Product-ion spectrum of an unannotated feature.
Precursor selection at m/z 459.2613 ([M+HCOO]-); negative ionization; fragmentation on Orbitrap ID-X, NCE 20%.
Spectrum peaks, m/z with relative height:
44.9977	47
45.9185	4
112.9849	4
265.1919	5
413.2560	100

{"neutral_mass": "414.2631", "precursor_ion": "C24H35N4O5-", "fragments": "413.2560 C23H33N4O3-; 265.1919 C15H25N2O2-", "neutral_losses": "CH2O2 (formic acid from the adduct) to 413.2560", "formula": "C23H34N4O3", "rdbe": "9", "groups": "amide, pyridine", "smiles": "CC(=O)Nc1ccc(CNC(=O)C2CCC(NC(=O)CC3CCCCC3)CC2)cn1"}
